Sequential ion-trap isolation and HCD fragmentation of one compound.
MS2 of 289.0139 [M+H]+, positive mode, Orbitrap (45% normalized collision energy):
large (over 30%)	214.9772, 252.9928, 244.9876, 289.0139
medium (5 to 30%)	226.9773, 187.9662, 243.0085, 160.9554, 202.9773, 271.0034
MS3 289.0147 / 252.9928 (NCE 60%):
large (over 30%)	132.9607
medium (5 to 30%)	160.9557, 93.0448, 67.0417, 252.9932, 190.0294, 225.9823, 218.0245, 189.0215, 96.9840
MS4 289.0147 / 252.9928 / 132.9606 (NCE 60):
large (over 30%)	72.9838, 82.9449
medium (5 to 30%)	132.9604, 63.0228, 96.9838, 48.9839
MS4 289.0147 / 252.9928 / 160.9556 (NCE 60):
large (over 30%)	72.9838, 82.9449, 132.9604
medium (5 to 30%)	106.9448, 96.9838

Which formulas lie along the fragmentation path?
C11H11Cl2N2O3+, minus H4O2 gives C11H7Cl2N2O+
{"formula": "C11H10Cl2N2O3", "smiles": "c1c(Cl)cc2nc(N3CC(O)C(O)C3)oc2c1Cl"}
